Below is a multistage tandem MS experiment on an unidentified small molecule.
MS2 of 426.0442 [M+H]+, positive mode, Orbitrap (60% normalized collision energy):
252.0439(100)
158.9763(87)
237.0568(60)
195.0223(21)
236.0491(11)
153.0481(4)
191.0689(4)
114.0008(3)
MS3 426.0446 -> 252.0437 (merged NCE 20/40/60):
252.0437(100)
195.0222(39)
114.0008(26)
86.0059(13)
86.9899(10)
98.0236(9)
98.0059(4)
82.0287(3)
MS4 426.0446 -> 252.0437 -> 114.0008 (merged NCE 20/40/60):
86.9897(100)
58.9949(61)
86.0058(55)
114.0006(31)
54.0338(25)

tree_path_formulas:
C18H18Cl2N3O3S+ -(C8H8Cl2)-> C10H10N3O3S+
- Elemental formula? C18H17Cl2N3O3S
- Output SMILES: COCc1cnc2c(c1SCc1ccc(Cl)cc1Cl)c(=O)n(C)c(=O)n2C
